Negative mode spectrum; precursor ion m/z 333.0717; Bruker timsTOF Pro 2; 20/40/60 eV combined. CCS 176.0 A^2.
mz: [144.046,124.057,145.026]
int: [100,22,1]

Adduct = [M-H]-
Formula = C16H15FN2O3S
Fragments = 144.046 C9H6NO-; 124.057 C7H7FN-
Rdbe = 10
Smiles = CN(C(=O)NC1CS(=O)(=O)c2ccccc21)c1ccc(F)cc1
